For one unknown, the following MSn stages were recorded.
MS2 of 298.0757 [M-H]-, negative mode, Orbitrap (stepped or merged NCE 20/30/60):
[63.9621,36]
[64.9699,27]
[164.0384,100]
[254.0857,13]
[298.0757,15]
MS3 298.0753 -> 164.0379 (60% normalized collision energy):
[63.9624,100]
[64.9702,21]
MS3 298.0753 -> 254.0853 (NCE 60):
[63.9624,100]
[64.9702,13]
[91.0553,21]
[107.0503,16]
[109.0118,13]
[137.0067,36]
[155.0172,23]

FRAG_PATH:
C13H16NO5S- -(C8H6O2)-> C5H10NO3S-
C13H16NO5S- -(CO2)-> C12H16NO3S-
{"formula": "C13H17NO5S", "smiles": "Cc1c(C(=O)O)cccc1S(=O)(=O)N1CCOC(C)C1"}
